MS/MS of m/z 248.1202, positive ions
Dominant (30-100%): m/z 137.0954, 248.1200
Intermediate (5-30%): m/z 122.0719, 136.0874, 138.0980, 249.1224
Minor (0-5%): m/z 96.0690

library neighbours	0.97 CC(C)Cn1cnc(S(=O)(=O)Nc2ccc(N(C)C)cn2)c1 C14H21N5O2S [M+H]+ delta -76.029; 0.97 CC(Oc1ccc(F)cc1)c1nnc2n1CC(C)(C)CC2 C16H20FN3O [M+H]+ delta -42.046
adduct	[M+H]+
formula	C13H14FN3O
precursor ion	C13H15FN3O+
smiles	Cn1c(COc2cccc(F)c2)nnc1C1CC1
name	3-cyclopropyl-5-[(3-fluorophenoxy)methyl]-4-methyl-4H-1,2,4-triazole
instrument	Bruker timsTOF Pro 2
collision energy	20 eV
ccs	158.7
